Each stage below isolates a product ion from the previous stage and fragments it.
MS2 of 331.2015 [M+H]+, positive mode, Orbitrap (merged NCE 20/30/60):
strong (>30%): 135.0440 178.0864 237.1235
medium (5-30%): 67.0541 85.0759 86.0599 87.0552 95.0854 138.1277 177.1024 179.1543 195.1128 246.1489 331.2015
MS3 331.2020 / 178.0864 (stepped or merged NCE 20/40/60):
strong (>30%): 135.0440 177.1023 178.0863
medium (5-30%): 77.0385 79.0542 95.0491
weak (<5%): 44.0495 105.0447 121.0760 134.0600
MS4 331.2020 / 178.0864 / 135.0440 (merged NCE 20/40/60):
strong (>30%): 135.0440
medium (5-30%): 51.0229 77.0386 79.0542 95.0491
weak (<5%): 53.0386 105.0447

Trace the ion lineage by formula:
C19H27N2O3+, minus C9H15NO gives C10H12NO2+, minus C2H5N gives C8H7O2+
What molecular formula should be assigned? C19H26N2O3
Suggested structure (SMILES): CC(=O)N1CCN(C(=O)c2occ3c2CCC3)CC12CCCCC2
